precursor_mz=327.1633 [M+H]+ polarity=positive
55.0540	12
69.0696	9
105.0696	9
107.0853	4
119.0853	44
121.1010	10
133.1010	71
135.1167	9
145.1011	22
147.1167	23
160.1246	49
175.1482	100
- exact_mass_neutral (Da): 326.1565
- Which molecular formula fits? C18H22N4S
- What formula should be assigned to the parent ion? C18H23N4S+
- SMILES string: Cc1cc(C(C)(C)C)cc(C)c1CSc1ncnc2nc[nH]c12
- Instrument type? Orbitrap ID-X
- Energy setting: 60% (normalized)
